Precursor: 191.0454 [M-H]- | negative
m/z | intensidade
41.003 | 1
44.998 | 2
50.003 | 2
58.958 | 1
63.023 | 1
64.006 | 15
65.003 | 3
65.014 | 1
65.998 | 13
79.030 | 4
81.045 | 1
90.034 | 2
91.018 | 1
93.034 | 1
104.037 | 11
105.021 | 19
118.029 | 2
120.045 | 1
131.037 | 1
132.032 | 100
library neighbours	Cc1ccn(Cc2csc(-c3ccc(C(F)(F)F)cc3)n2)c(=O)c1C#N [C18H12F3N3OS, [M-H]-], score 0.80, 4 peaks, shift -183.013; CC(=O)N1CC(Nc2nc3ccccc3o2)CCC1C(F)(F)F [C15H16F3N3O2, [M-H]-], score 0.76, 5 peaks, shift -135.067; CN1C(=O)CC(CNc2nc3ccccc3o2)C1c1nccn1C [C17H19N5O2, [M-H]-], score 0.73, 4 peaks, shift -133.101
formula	C9H8N2O3
fragments	132.032 C7H4N2O-; 104.037 C6H4N2-
smiles	O=C(O)c1cc(O)c2cnn(C)c2c1
instrument	Orbitrap ID-X
collision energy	NCE 60%
